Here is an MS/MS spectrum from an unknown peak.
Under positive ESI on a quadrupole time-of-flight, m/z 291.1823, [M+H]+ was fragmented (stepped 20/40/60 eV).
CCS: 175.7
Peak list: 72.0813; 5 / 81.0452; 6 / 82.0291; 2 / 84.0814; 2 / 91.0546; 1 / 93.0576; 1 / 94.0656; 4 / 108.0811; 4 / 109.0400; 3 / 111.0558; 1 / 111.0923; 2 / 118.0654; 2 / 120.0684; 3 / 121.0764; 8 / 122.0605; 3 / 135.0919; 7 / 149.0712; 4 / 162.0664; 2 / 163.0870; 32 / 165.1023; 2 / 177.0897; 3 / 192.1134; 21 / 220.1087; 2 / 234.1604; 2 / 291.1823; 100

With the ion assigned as [M+H]+, the free molecule has mass 291.1823 - 1.0073 = 290.1750.
Considering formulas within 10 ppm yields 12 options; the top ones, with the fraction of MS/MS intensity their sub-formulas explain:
C8H22N10S +0.2 ppm, 30%
C15H22N4O2 +2.6 ppm, 95%
C8H19FN10O +7.9 ppm, 86%
C10H20F2N8 -9.9 ppm, 30%
Assigned: C15H22N4O2; ppm error +2.6; rings + double bonds 7.
Fragment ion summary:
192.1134 C10H14N3O+, loss of C5H9NO
163.0870 C9H11N2O+, loss of C6H12N2O
149.0712 C8H9N2O+, loss of C7H14N2O
135.0919 C8H11N2+, loss of C7H12N2O2
122.0605 C7H8NO+, loss of C8H15N3O
121.0764 C7H9N2+, loss of C8H14N2O2
94.0656 C6H8N+, loss of C9H15N3O2
81.0452 C4H5N2+, loss of C11H18N2O2
72.0813 C4H10N+, loss of C11H13N3O2
Structural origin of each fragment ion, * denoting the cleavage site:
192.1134 *CN(*)C(=O)c1cnc(C(C)(C)C)nc1
163.0870 *C(=O)c1cnc(C(C)(C)C)nc1
135.0919 *c1cnc(C(C)(C)C)nc1
81.0452 *c1cnc(*)nc1
Taken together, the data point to 4-(2-tert-butylpyrimidine-5-carbonyl)-5,5-dimethylpiperazin-2-one (C15H22N4O2; CC(C)(C)c1ncc(C(=O)N2CC(=O)NCC2(C)C)cn1).
